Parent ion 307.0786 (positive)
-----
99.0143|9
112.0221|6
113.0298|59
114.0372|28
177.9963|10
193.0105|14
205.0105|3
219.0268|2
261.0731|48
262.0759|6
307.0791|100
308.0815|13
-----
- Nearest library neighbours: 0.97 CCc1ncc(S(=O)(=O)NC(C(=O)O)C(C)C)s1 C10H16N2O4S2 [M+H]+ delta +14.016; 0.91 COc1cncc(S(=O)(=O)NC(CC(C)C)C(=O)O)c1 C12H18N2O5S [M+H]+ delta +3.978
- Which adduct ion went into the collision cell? [M+H]+
- If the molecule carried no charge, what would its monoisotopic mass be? 306.0708
- Possible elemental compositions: C17H8F2N4 (-1.2 ppm), C11H18N2O4S2 (+1.7 ppm), C12H17ClFN2O2P (+4.3 ppm), C10H15ClN4O5 (-5.8 ppm); 69 CHNOPSFCl formulas within 10 ppm
- Formula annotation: C11H18N2O4S2
- Major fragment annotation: 261.0731 C10H17N2O2S2+; 114.0372 C5H8NS+; 113.0298 C5H7NS+
- Elucidated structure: CCc1ncc(S(=O)(=O)NC(CC(C)C)C(=O)O)s1
- Instrument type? Bruker timsTOF Pro 2
- CE: stepped 20/40/60 eV
- Collision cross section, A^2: 170.8
